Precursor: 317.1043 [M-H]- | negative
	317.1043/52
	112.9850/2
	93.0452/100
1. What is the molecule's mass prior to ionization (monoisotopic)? 318.1117
2. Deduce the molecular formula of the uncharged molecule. C18H14N4O2
3. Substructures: amide, benzene ring, pyridine
4. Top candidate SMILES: O=C(Nc1ccccn1)c1ccccc1NC(=O)c1cccnc1
5. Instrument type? Orbitrap ID-X
6. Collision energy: 20% (normalized)
